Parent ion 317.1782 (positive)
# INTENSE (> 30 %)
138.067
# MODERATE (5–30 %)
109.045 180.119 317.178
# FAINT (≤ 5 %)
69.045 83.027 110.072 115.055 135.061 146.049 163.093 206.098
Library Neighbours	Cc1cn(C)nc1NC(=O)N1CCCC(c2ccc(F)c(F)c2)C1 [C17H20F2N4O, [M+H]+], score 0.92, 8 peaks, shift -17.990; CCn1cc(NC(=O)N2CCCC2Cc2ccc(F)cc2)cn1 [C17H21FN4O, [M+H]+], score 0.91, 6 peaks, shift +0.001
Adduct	[M+H]+
Formula	C17H21FN4O
Diagnostic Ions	109.045 = fluorobenzyl
Rdbe	9
Smiles	Cc1cc(NC(=O)N2CCCC2Cc2ccc(F)cc2)n(C)n1
Instrument	Bruker timsTOF Pro 2
Collision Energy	stepped 20/40/60 eV
Ccs	171.7
